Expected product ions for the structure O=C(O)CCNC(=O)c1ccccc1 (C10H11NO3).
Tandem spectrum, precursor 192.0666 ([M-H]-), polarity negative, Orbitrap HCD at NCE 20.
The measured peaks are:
41.998, 8
120.045, 100
192.066, 31
